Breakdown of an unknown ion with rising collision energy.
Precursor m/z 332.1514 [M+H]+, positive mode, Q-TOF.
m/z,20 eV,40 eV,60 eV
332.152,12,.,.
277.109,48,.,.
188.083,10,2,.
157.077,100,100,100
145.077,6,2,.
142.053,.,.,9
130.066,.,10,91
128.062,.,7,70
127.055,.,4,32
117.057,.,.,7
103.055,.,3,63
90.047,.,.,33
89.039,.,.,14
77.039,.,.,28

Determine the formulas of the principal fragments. 277.109 C16H13N4O+; 157.077 C10H9N2+; 90.047 C7H6+; 89.039 C7H5+; 77.039 C6H5+. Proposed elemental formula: C19H17N5O. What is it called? N-(prop-2-yn-1-yl)-6-({[4-(1H-pyrazol-1-yl)phenyl]methyl}amino)pyridine-3-carboxamide. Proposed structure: C#CCNC(=O)c1ccc(NCc2ccc(-n3cccn3)cc2)nc1.
